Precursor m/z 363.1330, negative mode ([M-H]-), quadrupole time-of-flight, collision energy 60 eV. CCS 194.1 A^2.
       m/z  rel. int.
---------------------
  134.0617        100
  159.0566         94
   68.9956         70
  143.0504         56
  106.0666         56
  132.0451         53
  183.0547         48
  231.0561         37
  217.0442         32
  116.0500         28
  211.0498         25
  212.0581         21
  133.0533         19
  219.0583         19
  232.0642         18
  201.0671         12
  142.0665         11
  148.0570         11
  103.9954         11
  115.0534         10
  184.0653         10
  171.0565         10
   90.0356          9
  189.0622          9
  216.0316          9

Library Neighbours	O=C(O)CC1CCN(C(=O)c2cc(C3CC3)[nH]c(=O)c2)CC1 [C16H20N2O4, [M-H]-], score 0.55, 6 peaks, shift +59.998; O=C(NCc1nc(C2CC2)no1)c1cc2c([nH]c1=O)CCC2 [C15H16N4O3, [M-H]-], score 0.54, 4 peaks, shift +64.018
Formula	C19H19F3N2O2
Fragments	189.0622 C8H8F3N2-, 183.0547 C11H7N2O-, 132.0451 C8H6NO-, 116.0500 C8H6N-, 115.0534 C9H7-, 106.0666 C7H8N-, 103.9954 C3F2NO-, 68.9956 CF3-
Smiles	O=C(NC(CCc1ccccc1)C(F)(F)F)c1cc(C2CC2)[nH]c(=O)c1
